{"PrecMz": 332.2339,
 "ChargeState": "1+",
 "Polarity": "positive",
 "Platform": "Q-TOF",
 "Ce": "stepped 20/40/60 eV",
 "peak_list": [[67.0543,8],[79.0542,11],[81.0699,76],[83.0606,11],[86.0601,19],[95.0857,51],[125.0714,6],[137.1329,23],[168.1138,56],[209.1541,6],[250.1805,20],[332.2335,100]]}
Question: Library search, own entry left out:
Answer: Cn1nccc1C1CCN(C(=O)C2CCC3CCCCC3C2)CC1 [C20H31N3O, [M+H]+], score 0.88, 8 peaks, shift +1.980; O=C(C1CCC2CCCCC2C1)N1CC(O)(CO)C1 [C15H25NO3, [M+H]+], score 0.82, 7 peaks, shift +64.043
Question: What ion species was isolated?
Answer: [M+H]+
Question: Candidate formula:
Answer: C19H29N3O2
Question: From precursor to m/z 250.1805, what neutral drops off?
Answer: C4H6N2
Question: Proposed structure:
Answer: Cn1cc(C2CN(C(=O)C3CCC4CCCCC4C3)CCO2)cn1
